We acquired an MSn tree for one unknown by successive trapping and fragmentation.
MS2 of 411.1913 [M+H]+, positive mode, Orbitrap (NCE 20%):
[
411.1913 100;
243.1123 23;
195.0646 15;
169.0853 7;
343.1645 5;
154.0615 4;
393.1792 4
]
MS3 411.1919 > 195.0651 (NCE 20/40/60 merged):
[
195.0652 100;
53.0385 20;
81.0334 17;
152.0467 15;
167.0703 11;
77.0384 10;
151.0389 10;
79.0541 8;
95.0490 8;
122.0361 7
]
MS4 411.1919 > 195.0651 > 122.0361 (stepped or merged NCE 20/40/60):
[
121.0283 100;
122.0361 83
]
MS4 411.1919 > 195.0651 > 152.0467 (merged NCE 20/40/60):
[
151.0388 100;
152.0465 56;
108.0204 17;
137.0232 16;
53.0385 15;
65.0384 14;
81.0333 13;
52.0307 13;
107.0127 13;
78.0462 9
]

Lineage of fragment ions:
C23H27N2O5+ -(C13H16N2O)-> C10H11O4+ -(C3H5O2)-> C7H6O2+
C23H27N2O5+ -(C13H16N2O)-> C10H11O4+ -(C2H3O)-> C8H8O3+
What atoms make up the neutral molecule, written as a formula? C23H26N2O5. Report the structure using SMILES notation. c1cc(NC(=O)c2cc(OC)c(OC)c(OC)c2)cc2c1CCCN2C(=O)C1CC1.
